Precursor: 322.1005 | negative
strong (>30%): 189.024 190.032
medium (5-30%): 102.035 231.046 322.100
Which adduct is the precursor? [M-H]-
Monoisotopic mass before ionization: 323.1092
Deduce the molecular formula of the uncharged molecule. C18H17N3OS
Interpreted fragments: 231.046 C11H9N3OS-
RDBE: 12
Inferred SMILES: Cc1ccc(C(=O)c2sc(NCc3ccccc3)nc2N)cc1
Instrument: Orbitrap ID-X
CE: NCE 45%
